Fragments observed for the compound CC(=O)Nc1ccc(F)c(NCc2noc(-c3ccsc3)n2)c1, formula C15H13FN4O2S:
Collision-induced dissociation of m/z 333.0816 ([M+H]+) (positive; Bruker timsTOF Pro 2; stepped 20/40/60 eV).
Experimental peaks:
HIGH (>30%): [139.0672 [C7H8FN2+] 181.0780 [C9H10FN2O+]]
MID (5-30%): [92.0497 [C6H6N+] 110.9904 111.0484 119.0609 [C7H7N2+] 313.0758 [C15H13N4O2S+]]
LOW (<5%): [164.0629 [C8H7FN3+]]
